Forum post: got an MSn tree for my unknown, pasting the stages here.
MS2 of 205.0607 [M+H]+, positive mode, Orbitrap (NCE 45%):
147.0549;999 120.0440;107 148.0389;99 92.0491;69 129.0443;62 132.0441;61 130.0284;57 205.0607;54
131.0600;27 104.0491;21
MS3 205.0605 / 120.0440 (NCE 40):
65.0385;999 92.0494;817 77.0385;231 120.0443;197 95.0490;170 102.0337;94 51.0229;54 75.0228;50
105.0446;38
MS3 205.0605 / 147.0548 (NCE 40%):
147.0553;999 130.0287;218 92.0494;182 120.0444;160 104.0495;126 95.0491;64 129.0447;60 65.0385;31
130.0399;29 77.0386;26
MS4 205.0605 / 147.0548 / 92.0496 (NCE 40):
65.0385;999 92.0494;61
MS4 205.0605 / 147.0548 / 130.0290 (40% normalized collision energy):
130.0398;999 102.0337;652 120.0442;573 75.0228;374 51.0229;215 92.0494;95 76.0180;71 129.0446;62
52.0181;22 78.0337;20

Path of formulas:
C10H9N2O3+, minus C2H2O2 gives C8H7N2O+, minus C2HNO gives C6H6N+
C10H9N2O3+, minus C2H2O2 gives C8H7N2O+, minus H3N gives C8H4NO+
Formula: C10H8N2O3
Class: Organoheterocyclic compounds > Diazanaphthalenes
Smiles: O=C(O)Cn1cnc2ccccc2c1=O
